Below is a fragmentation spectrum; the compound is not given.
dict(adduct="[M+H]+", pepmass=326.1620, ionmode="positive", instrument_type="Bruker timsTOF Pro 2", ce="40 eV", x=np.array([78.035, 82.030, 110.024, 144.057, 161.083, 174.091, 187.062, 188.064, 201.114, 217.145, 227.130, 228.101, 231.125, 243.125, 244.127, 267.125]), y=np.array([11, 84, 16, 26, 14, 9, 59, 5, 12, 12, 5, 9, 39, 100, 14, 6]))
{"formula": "C17H19N5O2", "groups": "amide, pyridine, pyrazole", "smiles": "n1oc(C(=O)Nc2cc(C(C)(C)C)nn2-c2ccccn2)cc1C"}
